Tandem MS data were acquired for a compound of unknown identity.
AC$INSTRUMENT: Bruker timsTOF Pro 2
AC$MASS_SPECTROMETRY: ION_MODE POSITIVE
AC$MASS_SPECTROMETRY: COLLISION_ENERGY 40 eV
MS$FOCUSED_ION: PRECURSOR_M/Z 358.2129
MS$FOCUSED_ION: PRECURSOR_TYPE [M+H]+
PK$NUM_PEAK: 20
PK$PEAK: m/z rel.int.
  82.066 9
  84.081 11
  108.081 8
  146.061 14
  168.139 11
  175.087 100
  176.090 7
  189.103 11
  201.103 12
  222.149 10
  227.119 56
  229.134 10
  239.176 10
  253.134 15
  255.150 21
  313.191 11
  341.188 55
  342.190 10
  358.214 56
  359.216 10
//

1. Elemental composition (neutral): C20H27N3O3
2. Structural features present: amide, tertiary amine, nitrile, benzene ring, piperidine
3. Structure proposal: N#Cc1cccc(OCCN2CCC(CC3OCCC3C(N)=O)CC2)c1
